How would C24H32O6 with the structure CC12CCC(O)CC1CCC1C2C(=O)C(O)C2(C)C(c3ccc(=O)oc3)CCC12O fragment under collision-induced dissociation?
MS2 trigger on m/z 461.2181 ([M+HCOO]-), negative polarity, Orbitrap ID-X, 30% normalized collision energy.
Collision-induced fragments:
44.9976 = 100
277.1439 = 6 "C16H21O4-"
353.2120 = 5 "C23H29O3-"
371.2223 = 6 "C23H31O4-"
397.2021 = 6 "C24H29O5-"
415.2124 = 63 "C24H31O6-"
